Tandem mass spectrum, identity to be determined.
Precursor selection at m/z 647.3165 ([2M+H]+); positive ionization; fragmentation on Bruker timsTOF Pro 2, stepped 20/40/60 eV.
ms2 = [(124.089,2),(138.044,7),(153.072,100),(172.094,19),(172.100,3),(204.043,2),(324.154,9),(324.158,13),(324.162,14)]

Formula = C17H22FNO4
Smiles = COc1ccc(F)cc1C(C)NC(=O)C1CCC(C(=O)O)CC1
